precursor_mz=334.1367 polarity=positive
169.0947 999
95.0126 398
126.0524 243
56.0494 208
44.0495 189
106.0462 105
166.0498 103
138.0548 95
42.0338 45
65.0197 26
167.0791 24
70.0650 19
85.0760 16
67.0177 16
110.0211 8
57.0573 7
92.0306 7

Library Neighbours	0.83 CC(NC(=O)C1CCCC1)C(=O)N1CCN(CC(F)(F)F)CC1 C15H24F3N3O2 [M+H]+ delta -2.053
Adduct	[M+H]+
Neutral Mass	333.1300
Formula	C14H18F3N3O3
Smiles	CC(NC(=O)c1ccoc1)C(=O)N1CCN(CC(F)(F)F)CC1
Instrument	Orbitrap ID-X, MSn scans merged into one pseudo-MS2
Collision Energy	stepped or merged NCE 15/20/40/60
